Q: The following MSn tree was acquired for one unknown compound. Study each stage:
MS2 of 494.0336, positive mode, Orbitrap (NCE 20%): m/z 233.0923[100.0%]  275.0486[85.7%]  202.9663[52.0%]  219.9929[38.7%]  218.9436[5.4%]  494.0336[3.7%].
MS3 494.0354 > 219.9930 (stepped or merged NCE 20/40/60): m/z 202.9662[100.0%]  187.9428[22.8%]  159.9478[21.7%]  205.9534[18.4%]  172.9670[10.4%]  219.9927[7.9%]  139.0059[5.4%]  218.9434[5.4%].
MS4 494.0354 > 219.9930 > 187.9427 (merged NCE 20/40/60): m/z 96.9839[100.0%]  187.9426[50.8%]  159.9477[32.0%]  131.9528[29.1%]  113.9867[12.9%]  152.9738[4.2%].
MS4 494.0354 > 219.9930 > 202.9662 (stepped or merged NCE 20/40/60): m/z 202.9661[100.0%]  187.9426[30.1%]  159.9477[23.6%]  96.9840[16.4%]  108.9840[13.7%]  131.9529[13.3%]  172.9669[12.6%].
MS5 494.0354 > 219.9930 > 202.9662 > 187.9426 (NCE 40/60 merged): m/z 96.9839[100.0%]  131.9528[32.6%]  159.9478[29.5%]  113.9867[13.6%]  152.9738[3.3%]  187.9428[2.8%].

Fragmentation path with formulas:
C21H18Cl2N3O5S+ -(C13H10N2O3S)-> C8H8Cl2NO2+ -(CH6N)-> C7H2Cl2O2+
C21H18Cl2N3O5S+ -(C13H10N2O3S)-> C8H8Cl2NO2+ -(H3N)-> C8H5Cl2O2+ -(CH3)-> C7H2Cl2O2+
- In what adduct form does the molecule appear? [M+H]+
- Elemental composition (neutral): C21H17Cl2N3O5S
- Give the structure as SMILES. COc1ccc(NC(=O)c2ccco2)cc1NC(=S)NC(=O)c1cc(Cl)cc(Cl)c1OC
